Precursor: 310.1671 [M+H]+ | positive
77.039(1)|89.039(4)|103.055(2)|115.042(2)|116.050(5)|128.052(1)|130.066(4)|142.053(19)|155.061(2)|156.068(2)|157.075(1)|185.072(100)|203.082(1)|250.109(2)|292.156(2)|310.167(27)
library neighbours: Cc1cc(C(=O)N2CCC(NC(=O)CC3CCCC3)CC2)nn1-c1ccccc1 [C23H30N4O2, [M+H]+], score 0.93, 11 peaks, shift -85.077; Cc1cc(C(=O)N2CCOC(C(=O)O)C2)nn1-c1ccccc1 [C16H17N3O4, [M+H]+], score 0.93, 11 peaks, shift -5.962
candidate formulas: C9H21ClFN9 (+1.9 ppm), C17H19N5O (+2.8 ppm), C9H23N7O3S (+4.9 ppm); 21 CHNOPSFCl formulas within 10 ppm
formula: C17H19N5O
smiles: CCCn1cc(NC(=O)c2cc(C)n(-c3ccccc3)n2)cn1
instrument: Bruker timsTOF Pro 2
collision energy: stepped 20/40/60 eV
ccs: 185.9
